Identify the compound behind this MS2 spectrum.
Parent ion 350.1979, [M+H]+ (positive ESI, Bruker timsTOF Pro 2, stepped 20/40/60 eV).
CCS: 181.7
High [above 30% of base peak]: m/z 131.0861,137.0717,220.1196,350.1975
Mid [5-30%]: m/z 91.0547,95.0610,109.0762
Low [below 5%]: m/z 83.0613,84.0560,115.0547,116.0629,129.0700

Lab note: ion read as [M+H]+, so M = 350.1979 - 1.0073 = 349.1906 Da.
31 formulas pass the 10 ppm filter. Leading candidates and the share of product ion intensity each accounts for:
C12H25ClFN9 +0.2 ppm, 83%
C20H23N5O +1.0 ppm, 100%
C17H24FN5O2 -2.2 ppm, 100%
C18H28N3O2P -3.7 ppm, 100%
C17H27N5OS -8.6 ppm, 100%
Result: C20H23N5O (+1.0 ppm, RDBE 12). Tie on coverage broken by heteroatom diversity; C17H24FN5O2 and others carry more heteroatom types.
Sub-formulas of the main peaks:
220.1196 C10H14N5O+, loss of C10H10
137.0717 C7H9N2O+, loss of C13H15N3
131.0861 C10H11+, loss of C10H13N5O
116.0629 C9H8+, loss of C11H16N5O
109.0762 C6H9N2+, loss of C14H15N3O
95.0610 C5H7N2+, loss of C15H17N3O
91.0547 C7H7+, loss of C13H17N5O; benzyl/tropylium
84.0560 C3H6N3+, loss of C17H18N2O
Everything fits Cn1cncc1CCC(=O)Nc1ccnn1C1CCCc2ccccc21, a C20H23N5O molecule.
